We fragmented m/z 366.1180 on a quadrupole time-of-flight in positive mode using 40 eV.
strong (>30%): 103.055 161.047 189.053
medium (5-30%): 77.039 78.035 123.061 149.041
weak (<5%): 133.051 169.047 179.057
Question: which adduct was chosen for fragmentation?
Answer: [M+H]+
Question: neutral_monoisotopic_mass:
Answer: 365.1100
Question: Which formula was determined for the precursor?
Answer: C16H15F3N5O2+
Question: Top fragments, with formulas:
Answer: 189.053 C9H8F3O+
Question: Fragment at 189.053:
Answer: C9H8F3O+
Question: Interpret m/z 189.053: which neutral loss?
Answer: C7H7N5O
Question: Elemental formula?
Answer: C16H14F3N5O2
Question: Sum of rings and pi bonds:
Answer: 11
Question: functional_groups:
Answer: amide, benzene ring, pyridine, trifluoromethyl
Question: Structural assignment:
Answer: C(CNC(=O)c1ccnc2c1nnn2C)c1ccc(OC(F)(F)F)cc1
